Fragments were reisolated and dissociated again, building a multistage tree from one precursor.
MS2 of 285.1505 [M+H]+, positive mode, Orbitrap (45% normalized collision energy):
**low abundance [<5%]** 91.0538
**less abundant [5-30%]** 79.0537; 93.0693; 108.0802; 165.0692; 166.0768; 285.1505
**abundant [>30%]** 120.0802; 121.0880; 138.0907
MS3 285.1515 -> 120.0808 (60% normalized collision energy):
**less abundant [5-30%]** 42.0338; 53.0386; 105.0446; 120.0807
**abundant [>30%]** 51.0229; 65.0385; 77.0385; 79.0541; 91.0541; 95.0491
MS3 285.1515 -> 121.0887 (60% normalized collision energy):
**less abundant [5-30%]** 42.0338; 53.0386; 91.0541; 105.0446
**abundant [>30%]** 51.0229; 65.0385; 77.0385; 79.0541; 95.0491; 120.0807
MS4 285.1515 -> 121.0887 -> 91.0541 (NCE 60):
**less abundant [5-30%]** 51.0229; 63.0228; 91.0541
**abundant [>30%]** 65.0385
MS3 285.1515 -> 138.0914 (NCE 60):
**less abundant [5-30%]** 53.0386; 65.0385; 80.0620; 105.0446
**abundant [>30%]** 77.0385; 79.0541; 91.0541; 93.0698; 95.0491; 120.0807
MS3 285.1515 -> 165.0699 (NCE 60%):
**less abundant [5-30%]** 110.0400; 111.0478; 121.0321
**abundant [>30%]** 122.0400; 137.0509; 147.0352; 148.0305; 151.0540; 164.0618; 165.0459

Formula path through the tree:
C16H18FN4+ -(C8H8FN3)-> C8H10N+
Q: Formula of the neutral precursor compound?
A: C16H17FN4
Q: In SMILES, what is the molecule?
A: Cc1ccc(CNc2nc3ccc(F)cc3n2C)nc1C
